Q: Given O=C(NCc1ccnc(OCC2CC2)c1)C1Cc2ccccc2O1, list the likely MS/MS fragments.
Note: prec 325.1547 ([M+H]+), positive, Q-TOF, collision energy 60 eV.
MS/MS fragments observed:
+++ > 30 %: [80.050 / 91.054]
++ 5–30 %: [77.039 / 78.034 / 96.045 / 103.055 / 105.045 / 108.045 / 119.050 / 123.056 / 133.040]
+ ≤ 5 %: [65.039 / 107.049 / 125.072 / 131.050 / 151.051]
Ion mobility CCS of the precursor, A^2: 176.9
